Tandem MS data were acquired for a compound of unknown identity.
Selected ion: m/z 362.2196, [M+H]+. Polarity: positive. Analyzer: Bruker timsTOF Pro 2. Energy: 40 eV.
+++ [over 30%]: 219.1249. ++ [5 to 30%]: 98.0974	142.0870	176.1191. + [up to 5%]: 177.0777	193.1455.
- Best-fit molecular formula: C18H27N5O3
- SMILES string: Cc1cc(CNC(=O)N2CCCC(C)(C(=O)O)C2)nc(N2CCCC2)n1
- What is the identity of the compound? 3-methyl-1-({[6-methyl-2-(pyrrolidin-1-yl)pyrimidin-4-yl]methyl}carbamoyl)piperidine-3-carboxylic acid
